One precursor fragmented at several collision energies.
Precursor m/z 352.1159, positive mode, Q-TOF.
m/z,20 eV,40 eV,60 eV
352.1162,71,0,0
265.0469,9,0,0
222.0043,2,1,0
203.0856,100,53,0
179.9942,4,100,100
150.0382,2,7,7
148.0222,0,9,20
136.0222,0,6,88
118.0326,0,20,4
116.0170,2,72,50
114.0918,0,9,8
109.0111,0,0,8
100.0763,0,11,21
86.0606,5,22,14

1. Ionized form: [M+H]+
2. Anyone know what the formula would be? C16H21N3O2S2
3. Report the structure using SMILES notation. O=C(CSCc1nc2ccccc2s1)NCCN1CCOCC1
